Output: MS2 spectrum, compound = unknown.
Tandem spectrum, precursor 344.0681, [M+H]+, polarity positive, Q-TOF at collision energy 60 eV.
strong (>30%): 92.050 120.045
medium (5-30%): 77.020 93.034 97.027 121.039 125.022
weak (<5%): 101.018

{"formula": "C14H12F3N3O2S", "smiles": "s1ccnc1NC(=O)c1ccc(NC(=O)CCC(F)(F)F)cc1"}
